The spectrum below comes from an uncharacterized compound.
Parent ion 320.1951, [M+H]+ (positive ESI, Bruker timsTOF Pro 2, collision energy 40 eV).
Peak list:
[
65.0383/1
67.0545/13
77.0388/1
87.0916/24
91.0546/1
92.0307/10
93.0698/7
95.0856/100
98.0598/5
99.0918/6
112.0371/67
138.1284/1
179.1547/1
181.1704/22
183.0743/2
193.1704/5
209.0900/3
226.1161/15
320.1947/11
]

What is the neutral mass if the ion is [M+H]+? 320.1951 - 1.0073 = 319.1878 Da.
Q: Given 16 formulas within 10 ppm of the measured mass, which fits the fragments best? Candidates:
C15H24F3N3O +2.1 ppm, 100%
C11H26N7O2P -2.3 ppm, 96%
C13H21N9O +2.9 ppm, 96%
C12H25N5O5 +7.1 ppm, 96%
Checked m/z 92.0307 again - fits C3H4F2N+ under C15H24F3N3O, nothing fits under C13H21N9O.
Record: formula C15H24F3N3O; mass accuracy +2.1 ppm; RDBE 4; chosen by fragment support.
Formulas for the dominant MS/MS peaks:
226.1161 C8H15F3N3O+, loss of C7H10
181.1704 C11H21N2+, loss of C4H4F3NO
112.0371 C3H5F3N+, loss of C12H20N2O
95.0856 C7H11+, loss of C8H14F3N3O
87.0916 C4H11N2+, loss of C11H14F3NO
Here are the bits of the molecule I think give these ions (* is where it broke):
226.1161 *N1CCN(C(=O)CNCC(F)(F)F)CC1
181.1704 *N1CCN(C2CC3CCC2C3)CC1
112.0371 *CNCC(F)(F)F
95.0856 *C1CC2CCC1C2
Output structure O=C(CNCC(F)(F)F)N1CCN(C2CC3CCC2C3)CC1, formula C15H24F3N3O.
